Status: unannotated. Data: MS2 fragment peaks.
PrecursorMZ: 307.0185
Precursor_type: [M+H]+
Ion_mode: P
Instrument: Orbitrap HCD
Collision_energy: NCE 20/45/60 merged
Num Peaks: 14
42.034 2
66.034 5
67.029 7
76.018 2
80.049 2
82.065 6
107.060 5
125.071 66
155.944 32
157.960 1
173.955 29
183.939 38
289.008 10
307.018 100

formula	C12H11BrN4O
smiles	Cc1cc(C)nc(NC(=O)c2cncc(Br)c2)n1
